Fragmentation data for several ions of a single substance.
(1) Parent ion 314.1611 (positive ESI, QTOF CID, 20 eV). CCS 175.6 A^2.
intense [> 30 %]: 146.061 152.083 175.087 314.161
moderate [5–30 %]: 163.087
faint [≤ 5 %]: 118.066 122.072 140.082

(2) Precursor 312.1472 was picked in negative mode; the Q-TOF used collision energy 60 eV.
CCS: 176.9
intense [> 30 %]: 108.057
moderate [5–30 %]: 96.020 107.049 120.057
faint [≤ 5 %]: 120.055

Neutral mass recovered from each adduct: 313.1538 from 314.1611 as [M+H]+, 313.1545 from 312.1472 as [M-H]-.
Formula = C16H19N5O2
Fragments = from the [M-H]- precursor, 120.057 C6H6N3-, 108.057 C5H6N3-, 96.020 C3H2N3O-
Smiles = O=C(NCC1CCOC1c1ncn[nH]1)c1cccnc1C1CC1
